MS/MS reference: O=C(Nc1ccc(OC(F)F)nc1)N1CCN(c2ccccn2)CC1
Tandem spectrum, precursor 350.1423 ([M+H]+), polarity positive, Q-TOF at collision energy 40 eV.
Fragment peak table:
m/z | intensité | attribution
---: | ---: | ---:
78.0342 | 31 | C5H4N+
91.0298 | 26 | 
119.0248 | 497 | 
121.0768 | 1000 | 
137.0352 | 113 | C6H5N2O2+
139.0316 | 260 | 
147.0926 | 170 | 
148.0892 | 97 | 
164.1194 | 267 | 
167.0256 | 113 | C7H4FN2O2+
187.0325 | 155 | C7H5F2N2O2+
190.0986 | 157 | 
